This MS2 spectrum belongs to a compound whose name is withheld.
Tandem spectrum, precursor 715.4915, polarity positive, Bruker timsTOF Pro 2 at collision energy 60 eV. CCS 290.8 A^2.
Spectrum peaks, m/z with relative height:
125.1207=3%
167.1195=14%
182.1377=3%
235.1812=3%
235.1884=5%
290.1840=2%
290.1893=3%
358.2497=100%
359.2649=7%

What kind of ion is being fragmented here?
[2M+H]+
Formula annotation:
C21H31N3O2
What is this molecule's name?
8-(cyclobutylmethyl)-2-(4,5,6,7-tetrahydro-1,2-benzoxazole-3-carbonyl)-2,8-diazaspiro[4.5]decane
Output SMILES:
O=C(c1noc2c1CCCC2)N1CCC2(CCN(CC3CCC3)CC2)C1
